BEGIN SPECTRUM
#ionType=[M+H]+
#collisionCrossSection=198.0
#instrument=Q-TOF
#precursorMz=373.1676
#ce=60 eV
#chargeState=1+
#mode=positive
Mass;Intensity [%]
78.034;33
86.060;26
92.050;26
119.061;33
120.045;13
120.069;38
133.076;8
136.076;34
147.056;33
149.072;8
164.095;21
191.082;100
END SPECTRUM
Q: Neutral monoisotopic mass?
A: 372.1598
Q: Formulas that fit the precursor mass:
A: C19H21FN4O3 (+1.5 ppm), C15H25F4N2O2P (+3.6 ppm), C11H20N10O5 (-4.0 ppm); 83 CHNOPSFCl formulas within 10 ppm
Q: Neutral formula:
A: C19H21FN4O3
Q: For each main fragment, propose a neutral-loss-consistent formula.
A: 191.082 C10H11N2O2+, 164.095 C9H12N2O+, 120.069 C7H8N2+, 120.045 C7H6NO+, 119.061 C7H7N2+, 92.050 C6H6N+, 86.060 C4H8NO+, 78.034 C5H4N+
Q: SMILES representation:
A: CN(CC(=O)Nc1cccc(F)c1)C(=O)c1ccc(N2CCOCC2)nc1
Q: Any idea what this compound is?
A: N-(3-fluorophenyl)-2-{N-methyl-1-[6-(morpholin-4-yl)pyridin-3-yl]formamido}acetamide
